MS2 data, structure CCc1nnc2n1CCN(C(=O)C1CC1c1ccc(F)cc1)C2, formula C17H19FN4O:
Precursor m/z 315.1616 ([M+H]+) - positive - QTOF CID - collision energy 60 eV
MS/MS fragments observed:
83.029 (5), 99.022 (6, C8H3+), 109.045 (48, C7H6F+), 110.071 (11, C5H8N3+), 115.055 (76, C9H7+), 124.087 (4, C6H10N3+), 125.039 (30, C10H5+), 133.045 (44, C9H6F+), 134.054 (4, C9H7F+), 135.061 (31, C9H8F+), 145.045 (100, C10H6F+), 162.048 (3)
Ion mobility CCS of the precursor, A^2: 180.0
